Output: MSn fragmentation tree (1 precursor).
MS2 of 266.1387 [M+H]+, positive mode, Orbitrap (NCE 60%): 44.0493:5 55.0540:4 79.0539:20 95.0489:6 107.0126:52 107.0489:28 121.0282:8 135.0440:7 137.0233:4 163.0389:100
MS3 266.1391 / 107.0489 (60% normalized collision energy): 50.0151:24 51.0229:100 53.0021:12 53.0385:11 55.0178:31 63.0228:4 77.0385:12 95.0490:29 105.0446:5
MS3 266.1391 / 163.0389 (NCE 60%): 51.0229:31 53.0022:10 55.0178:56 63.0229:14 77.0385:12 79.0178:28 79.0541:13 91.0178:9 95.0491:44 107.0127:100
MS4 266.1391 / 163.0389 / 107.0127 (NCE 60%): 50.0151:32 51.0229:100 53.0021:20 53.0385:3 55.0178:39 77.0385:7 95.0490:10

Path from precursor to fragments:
C14H20NO4+, minus C7H13NO3 gives C7H7O+
C14H20NO4+, minus C5H13NO gives C9H7O3+, minus C3H4O gives C6H3O2+
Give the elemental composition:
C14H19NO4
Resolved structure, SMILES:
CC(O)CCN(C)C(=O)c1cccc2c1OCCO2
